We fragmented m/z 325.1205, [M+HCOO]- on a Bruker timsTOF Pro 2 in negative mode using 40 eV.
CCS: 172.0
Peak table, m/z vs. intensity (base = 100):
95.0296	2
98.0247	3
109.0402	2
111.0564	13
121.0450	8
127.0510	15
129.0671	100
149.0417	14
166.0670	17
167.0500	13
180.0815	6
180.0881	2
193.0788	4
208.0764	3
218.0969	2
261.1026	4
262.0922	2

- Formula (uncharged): C14H17FN2O3
- What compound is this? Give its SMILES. NC(=O)C1CC(O)CN1C(=O)CCc1ccc(F)cc1
